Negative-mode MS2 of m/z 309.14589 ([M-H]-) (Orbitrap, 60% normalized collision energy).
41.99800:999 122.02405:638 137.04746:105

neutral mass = 310.1529
candidate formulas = C15H28ClFOS (-0.6 ppm), C15H22N2O5 (+0.9 ppm), C18H21F3O (-4.1 ppm); 17 CHNOPSFCl formulas within 5 ppm
formula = C15H22N2O5
fragments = 41.99800 CNO-
smiles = COc1ccc(NC(=O)NCC2(O)CCOCC2)c(OC)c1
